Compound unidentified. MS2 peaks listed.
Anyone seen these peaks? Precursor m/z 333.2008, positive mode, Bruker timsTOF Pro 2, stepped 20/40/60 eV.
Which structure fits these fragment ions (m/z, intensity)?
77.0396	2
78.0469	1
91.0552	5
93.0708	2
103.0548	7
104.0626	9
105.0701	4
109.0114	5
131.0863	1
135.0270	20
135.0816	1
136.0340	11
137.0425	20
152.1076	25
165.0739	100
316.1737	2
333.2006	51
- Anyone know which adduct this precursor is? [M+H]+
- Based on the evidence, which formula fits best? C19H28N2OS
- Assigned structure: CCSc1ccc(C(C)NC(=O)CC2CC3CCC(C2)N3)cc1
